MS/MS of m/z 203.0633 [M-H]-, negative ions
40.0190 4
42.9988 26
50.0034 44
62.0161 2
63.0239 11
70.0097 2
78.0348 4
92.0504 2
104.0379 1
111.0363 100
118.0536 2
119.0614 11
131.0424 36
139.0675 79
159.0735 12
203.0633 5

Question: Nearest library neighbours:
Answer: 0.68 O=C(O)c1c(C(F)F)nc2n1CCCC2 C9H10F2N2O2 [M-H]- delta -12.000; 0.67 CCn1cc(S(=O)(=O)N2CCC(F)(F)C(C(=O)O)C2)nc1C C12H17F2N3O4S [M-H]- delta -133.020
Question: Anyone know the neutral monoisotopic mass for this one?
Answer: 204.0710
Question: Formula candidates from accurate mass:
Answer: C13H13Cl (0.0 ppm), C8H10F2N2O2 (-2.2 ppm), C11H9FN2O (+3.4 ppm); 4 CHNOPSFCl formulas within 5 ppm
Question: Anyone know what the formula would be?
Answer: C8H10F2N2O2
Question: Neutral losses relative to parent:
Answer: CO2 (carbon dioxide) to 159.0735
Question: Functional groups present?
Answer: carboxylic acid; pyrazole
Question: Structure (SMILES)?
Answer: Cc1cc(C(F)F)nn1C(C)C(=O)O
Question: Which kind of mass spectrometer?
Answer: Orbitrap ID-X, MSn scans merged into one pseudo-MS2
Question: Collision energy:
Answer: NCE 20/30/40/60 merged
